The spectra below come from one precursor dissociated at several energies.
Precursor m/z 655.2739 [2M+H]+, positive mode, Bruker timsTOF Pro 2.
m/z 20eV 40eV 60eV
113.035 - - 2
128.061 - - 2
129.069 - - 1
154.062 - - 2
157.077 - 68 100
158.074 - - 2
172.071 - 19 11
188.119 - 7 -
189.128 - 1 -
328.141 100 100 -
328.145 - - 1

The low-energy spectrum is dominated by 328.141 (C16H18N5O3+), the high-energy spectrum by 157.077 (C10H9N2+).
Formula: C16H17N5O3
Deduced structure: CN(Cc1cc(-c2ccccc2)[nH]n1)C(=O)CN1C(=O)CNC1=O
Name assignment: 2-(2,5-dioxoimidazolidin-1-yl)-N-methyl-N-[(5-phenyl-1H-pyrazol-3-yl)methyl]acetamide
